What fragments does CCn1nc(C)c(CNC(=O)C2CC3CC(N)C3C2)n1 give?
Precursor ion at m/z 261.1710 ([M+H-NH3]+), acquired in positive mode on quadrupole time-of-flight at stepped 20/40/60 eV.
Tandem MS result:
mass/charge:
124.088 261.172 96.056 93.070 91.054 77.039 141.114
Int.:
100 33 15 14 11 10 5
annotation:
[C6H10N3+] [C14H21N4O+] [C4H6N3+] [C7H9+] [C7H7+] [C6H5+] [C6H13N4+]
Ion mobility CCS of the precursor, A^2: 164.0
